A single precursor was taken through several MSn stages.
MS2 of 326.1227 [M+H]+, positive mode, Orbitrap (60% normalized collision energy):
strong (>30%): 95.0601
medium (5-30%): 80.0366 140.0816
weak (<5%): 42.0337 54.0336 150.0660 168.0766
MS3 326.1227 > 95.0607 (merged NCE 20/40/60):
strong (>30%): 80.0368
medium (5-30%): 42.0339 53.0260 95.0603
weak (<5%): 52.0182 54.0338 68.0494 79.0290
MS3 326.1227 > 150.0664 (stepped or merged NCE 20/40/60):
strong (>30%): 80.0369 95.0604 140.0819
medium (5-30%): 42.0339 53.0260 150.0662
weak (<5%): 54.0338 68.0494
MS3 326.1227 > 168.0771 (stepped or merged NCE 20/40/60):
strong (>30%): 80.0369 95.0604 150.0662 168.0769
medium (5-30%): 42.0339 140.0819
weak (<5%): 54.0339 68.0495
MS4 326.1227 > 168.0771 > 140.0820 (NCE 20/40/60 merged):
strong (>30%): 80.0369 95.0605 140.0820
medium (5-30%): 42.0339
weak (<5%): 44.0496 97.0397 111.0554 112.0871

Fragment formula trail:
C14H15F3N5O+ -(C9H8F3N3O)-> C5H7N2+
C14H15F3N5O+ -(C7H7F3N2)-> C7H8N3O+
formula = C14H14F3N5O
smiles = FC(F)(F)CN(C(=O)c1cnc(N(C)C)cn1)c1ccccn1
